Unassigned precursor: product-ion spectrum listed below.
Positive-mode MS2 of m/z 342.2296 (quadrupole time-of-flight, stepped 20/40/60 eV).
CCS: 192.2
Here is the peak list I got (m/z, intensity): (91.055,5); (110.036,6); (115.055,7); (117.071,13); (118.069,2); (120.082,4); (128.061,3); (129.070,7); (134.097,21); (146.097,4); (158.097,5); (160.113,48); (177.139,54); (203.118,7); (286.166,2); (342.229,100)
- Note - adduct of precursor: [M+H]+
- Formula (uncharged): C19H27N5O
- Best-matching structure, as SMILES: CN1CCC(NC(=O)Nc2cnn(C(C)(C)C)c2)C1c1ccccc1
